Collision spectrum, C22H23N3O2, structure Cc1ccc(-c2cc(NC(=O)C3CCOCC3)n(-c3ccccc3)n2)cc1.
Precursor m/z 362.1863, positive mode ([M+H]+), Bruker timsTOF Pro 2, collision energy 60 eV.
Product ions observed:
- High: 91.0544; 106.0654; 118.0654; 119.0617; 133.0763; 209.1076; 250.1343
- Mid: 77.0390; 79.0546; 93.0576; 116.0497; 117.0570; 130.0655; 132.0682; 132.0809; 134.0734; 208.1023; 218.0840; 233.1073
CCS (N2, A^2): 195.0
